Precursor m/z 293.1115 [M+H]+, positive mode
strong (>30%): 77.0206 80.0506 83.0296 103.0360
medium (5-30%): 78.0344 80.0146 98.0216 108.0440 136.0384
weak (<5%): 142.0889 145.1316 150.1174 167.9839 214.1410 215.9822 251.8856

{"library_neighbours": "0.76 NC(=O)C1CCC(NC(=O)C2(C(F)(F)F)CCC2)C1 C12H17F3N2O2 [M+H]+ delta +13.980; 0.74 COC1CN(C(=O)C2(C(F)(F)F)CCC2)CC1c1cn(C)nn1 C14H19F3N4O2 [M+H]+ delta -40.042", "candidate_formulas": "C7H19ClF2N6S (-2.1 ppm), C12H15F3N2O3 (+2.6 ppm), C18H16N2S (+2.8 ppm), C10H17F5N2S (+3.3 ppm); 37 CHNOPSFCl formulas within 10 ppm", "formula": "C12H15F3N2O3", "precursor_ion": "C12H16F3N2O3+", "smiles": "CCC(NC(=O)c1cc(C2CC2)no1)C(O)C(F)(F)F", "instrument": "Bruker timsTOF Pro 2", "collision_energy": "60 eV", "ccs": "162.6"}
